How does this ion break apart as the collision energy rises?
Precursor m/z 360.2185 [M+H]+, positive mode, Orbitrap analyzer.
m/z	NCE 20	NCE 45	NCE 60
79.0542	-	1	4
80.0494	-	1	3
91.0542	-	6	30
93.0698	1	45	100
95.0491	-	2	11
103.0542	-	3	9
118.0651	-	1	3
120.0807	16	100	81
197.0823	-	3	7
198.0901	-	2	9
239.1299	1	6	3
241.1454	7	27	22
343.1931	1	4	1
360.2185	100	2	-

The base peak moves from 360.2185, C22H26N5+, at the lowest energy to 93.0698, C7H9+, at the highest.
Assign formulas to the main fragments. 241.1454 C14H17N4+; 120.0807 C8H10N+; 93.0698 C7H9+; 91.0542 C7H7+
Which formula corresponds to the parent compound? C22H25N5
Chemical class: Quinolines and derivatives / Imidazoquinolines
Proposed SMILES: CCCCc1nc2c(N)nc3ccccc3c2n1Cc1ccc(CN)cc1
Compound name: TLR7/8 agonist 1
